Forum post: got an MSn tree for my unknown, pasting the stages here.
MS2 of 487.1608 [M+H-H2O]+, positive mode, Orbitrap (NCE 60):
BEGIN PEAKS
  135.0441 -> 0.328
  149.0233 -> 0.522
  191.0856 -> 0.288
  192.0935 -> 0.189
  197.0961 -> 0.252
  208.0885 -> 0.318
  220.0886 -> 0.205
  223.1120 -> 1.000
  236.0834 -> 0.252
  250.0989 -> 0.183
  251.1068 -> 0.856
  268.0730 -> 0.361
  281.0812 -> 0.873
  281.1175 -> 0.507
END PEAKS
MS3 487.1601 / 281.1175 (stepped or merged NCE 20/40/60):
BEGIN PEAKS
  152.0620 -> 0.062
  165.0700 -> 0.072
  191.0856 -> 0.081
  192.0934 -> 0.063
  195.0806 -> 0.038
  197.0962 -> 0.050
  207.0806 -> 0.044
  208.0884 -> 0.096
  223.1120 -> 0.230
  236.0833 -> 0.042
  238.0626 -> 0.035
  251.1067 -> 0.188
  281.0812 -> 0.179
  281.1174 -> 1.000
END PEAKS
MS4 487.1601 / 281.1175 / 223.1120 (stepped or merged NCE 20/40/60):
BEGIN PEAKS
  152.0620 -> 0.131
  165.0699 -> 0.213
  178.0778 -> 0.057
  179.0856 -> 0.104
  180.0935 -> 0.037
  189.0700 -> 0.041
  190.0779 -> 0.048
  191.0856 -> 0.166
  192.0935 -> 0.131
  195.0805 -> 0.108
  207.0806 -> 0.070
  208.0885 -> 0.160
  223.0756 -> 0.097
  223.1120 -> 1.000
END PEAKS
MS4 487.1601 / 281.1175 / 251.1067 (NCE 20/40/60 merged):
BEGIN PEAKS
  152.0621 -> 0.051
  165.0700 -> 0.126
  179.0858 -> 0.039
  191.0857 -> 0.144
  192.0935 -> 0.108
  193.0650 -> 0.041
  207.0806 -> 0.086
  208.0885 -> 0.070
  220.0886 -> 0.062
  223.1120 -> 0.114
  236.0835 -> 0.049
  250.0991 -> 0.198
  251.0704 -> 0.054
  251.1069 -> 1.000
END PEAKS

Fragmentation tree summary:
C25H27O10+, minus C7H10O7 gives C18H17O3+, minus C2H2O2 gives C16H15O+
C25H27O10+, minus C7H10O7 gives C18H17O3+, minus CH2O gives C17H15O2+
What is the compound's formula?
C25H28O11
Biosynthetic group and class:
Shikimates and Phenylpropanoids / Lignans / Neolignans
Resolved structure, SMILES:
COc1cc(C(O)CCOC2OC(CO)C(O)C(O)C2O)cc2cc(-c3ccc4c(c3)OCO4)oc12
